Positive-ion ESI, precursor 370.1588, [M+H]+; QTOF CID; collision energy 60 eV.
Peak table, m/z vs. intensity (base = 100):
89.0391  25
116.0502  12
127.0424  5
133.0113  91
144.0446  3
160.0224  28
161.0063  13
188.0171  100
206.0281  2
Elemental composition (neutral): C20H23N3O2S. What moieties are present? amide; benzene ring; piperidine; thiazole. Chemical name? N-(cyclopropylmethyl)-1-(5-phenyl-1,3-thiazole-4-carbonyl)piperidine-3-carboxamide. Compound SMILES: O=C(NCC1CC1)C1CCCN(C(=O)c2ncsc2-c2ccccc2)C1.
